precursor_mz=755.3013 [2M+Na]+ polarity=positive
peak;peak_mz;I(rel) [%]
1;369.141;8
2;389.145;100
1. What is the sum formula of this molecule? C19H21F3N2O2
2. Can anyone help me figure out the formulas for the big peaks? 389.145 C19H21F3N2NaO2+
3. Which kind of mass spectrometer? Bruker timsTOF Pro 2
4. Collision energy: 60 eV
5. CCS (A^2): 257.6
